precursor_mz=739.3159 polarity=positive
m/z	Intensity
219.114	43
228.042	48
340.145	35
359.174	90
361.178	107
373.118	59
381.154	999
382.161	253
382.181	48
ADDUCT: [2M+Na]+
NEUTRAL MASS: 358.1641
FORMULA: C18H22N4O4
FRAGMENTS: 381.154 C18H22N4NaO4+
RDBE: 10
SMILES: COc1ncccc1C(=O)N1CCCCC1c1nnc(C2CCCO2)o1
NAME: 2-methoxy-3-(2-{5-[(2R)-oxolan-2-yl]-1,3,4-oxadiazol-2-yl}piperidine-1-carbonyl)pyridine
INSTRUMENT: Bruker timsTOF Pro 2
COLLISION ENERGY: 20/40/60 eV combined
CCS: 256.1
